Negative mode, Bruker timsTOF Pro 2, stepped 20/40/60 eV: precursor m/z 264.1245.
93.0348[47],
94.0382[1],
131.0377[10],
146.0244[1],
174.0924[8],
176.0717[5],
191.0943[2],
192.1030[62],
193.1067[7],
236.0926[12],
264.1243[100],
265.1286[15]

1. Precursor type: [M-H]-
2. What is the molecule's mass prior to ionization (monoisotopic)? 265.1314
3. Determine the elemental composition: C14H19NO4
4. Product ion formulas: 236.0926 C12H14NO4-; 192.1030 C11H14NO2-; 174.0924 C11H12NO-; 131.0377 C8H5NO-; 93.0348 C6H5O-
5. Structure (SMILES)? CCOc1ccccc1C(=O)NC(C(=O)O)C(C)C
6. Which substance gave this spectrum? (2S)-2-[(2-ethoxyphenyl)formamido]-3-methylbutanoic acid
